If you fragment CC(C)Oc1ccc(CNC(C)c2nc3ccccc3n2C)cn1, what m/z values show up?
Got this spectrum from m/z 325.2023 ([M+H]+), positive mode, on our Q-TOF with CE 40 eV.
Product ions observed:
MZ 159.0921, I 55; MZ 151.0873, I 7; MZ 134.0609, I 2; MZ 133.0765, I 64; MZ 108.0449, I 100; MZ 92.0499, I 4; MZ 80.0504, I 6
